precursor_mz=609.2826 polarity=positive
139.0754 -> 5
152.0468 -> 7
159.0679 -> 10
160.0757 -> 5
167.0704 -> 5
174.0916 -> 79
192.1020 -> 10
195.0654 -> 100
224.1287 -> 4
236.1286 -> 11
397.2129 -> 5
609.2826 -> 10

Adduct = [M+H]+
Neutral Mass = 608.2734
Formula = C33H40N2O9
Class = Alkaloids and derivatives / Yohimbine alkaloids
Name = reserpine
Smiles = COC(=O)C1C2CC3c4[nH]c5cc(OC)ccc5c4CCN3CC2CC(OC(=O)c2cc(OC)c(OC)c(OC)c2)C1OC
Main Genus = Rauvolfia
Instrument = Orbitrap ID-X
Collision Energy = merged NCE 20/45/60
